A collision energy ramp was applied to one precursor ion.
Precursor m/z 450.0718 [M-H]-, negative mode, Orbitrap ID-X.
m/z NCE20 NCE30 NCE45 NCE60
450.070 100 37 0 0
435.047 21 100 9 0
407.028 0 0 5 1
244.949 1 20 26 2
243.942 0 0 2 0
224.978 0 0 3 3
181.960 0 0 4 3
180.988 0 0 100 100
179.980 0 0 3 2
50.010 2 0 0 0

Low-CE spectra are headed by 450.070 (C20H21ClN3O3S2-); high-CE spectra are headed by 180.988 (C9H6ClS-).
Elemental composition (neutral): C20H22ClN3O3S2. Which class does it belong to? Piperazines. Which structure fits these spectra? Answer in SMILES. c1(N2CCNCC2)cc(NS(=O)(=O)c2sc3ccc(Cl)cc3c2C)ccc1OC.
